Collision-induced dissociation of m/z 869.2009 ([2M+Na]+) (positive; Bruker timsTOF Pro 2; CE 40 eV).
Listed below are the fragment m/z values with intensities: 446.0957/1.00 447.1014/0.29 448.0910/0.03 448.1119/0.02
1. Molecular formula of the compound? C22H18FN3O3S
